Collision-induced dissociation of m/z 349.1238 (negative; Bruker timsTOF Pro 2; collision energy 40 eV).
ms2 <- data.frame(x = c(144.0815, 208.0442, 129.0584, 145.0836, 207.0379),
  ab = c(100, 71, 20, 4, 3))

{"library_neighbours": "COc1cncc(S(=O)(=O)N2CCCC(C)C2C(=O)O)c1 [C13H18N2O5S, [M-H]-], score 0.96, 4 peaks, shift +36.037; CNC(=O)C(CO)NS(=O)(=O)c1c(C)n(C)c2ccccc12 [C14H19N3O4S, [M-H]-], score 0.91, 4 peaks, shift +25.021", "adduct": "[M-H]-", "neutral_mass": "350.1300", "candidate_formulas": "C19H24Cl2N2 (-1.6 ppm), C17H22N2O4S (+3.0 ppm), C23H17F3 (+8.1 ppm), C22H22O2S (-8.5 ppm); 81 CHNOPSFCl formulas within 10 ppm", "formula": "C17H22N2O4S", "smiles": "Cc1c(S(=O)(=O)N2CCCC(C)C2C(=O)O)c2ccccc2n1C"}
